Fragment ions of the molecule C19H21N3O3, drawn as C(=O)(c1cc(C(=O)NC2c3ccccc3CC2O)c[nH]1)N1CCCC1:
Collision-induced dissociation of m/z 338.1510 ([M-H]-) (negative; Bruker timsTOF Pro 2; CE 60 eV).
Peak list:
[91.0308, 3] C5H3N2-
[135.0563, 25] C7H7N2O-
[163.0878, 100] C9H11N2O-
[188.0820, 12] C10H10N3O-
[190.0978, 3] C10H12N3O-
CCS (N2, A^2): 196.0
